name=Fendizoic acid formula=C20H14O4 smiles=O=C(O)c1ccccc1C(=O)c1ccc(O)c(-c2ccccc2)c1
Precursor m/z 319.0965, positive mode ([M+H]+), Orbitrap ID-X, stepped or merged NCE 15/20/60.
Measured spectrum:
mass/charge,Height,ion
65.038,4,C5H5+
105.033,8,C7H5O+
121.028,11,C7H5O2+
149.023,63,C8H5O3+
152.062,5,C12H8+
153.070,7,C12H9+
171.080,38,C12H11O+
202.078,6,
226.078,14,C18H10+
227.085,10,C18H11+
255.080,22,C19H11O+
273.091,12,C19H13O2+
283.075,22,C20H11O2+
284.083,7,C20H12O2+
301.086,100,C20H13O3+
